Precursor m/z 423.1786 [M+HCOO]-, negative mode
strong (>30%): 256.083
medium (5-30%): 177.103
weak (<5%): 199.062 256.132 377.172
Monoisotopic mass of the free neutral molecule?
378.1804
Which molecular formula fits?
C20H22N6O2
Annotated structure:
Cc1cccc(C)c1NC(=O)CNC(=O)NCc1ccnc(-n2ccnc2)c1
Which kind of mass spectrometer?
Orbitrap ID-X
Energy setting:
NCE 20
